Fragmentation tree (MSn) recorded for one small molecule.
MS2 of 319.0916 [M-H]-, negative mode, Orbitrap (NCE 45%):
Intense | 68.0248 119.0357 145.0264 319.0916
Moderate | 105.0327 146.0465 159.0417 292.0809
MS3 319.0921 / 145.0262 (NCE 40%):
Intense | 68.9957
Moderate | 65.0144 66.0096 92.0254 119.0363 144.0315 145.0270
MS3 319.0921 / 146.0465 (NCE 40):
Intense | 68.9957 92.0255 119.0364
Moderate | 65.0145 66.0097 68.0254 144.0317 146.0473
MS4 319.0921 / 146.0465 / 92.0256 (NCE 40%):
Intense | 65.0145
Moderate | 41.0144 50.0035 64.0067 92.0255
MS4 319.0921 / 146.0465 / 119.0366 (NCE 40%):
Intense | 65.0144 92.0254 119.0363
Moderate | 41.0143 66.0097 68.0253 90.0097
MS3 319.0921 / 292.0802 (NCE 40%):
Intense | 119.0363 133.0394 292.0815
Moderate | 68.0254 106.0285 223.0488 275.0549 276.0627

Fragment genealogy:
C14H10F3N6-, minus C8H6F3N gives C6H4N5-, minus C2H2N2 gives C4H2N3-
C14H10F3N6-, minus C8H6F3N gives C6H4N5-, minus CHN gives C5H3N4-
C14H10F3N6-, minus CHN gives C13H9F3N5-
Formula: C14H11F3N6
Smiles: FC(F)(F)c1cccc(CNc2cc(-n3cncn3)ncn2)c1
